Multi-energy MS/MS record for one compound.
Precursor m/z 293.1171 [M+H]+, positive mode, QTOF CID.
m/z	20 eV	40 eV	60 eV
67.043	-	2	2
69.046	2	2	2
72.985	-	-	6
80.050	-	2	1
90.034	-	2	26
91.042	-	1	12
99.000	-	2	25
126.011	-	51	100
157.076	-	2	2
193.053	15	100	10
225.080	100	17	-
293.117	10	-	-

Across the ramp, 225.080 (C11H14ClN2O+) is the base peak at the low end and 126.011 (C6H5ClN+) at the high end.
Fragments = 225.080 C11H14ClN2O+; 193.053 C10H10ClN2+; 126.011 C6H5ClN+; 91.042 C6H5N+; 90.034 C6H4N+
Formula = C14H17ClN4O
Smiles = COC1CC(c2ncc[nH]2)N(Cc2ccncc2Cl)C1
